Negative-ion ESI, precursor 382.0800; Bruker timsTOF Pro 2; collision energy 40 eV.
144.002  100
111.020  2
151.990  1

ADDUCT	[M-H]-
FORMULA	C17H19ClFN3O2S
FRAGMENTS	144.002 C6H4ClFN-
SMILES	CCN(CC(=O)NCc1cccs1)CC(=O)Nc1cc(Cl)ccc1F
